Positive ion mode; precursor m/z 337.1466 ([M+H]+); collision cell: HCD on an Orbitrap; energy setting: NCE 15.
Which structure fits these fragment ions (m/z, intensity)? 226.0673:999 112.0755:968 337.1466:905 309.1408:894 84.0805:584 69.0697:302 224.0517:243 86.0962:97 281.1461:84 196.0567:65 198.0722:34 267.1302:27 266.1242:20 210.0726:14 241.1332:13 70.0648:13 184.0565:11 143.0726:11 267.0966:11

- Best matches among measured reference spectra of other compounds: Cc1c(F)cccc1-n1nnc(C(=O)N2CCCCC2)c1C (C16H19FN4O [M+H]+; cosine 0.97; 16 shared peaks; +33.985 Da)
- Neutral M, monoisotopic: 336.1398
- Possible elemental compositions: C16H18F2N4O2 (-1.4 ppm), C8H20ClF3N8O (-2.2 ppm), C12H25N4O3PS (+2.5 ppm); 30 CHNOPSFCl formulas within 5 ppm
- Formula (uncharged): C16H18F2N4O2
- Key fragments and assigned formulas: 112.0755 C6H10NO+; 84.0805 C5H10N+; 69.0697 C5H9+
- What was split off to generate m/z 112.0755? C10H9F2N3O
- Structure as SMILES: Cc1c(C(=O)N2CCCCC2)nnn1-c1ccc(OC(F)F)cc1
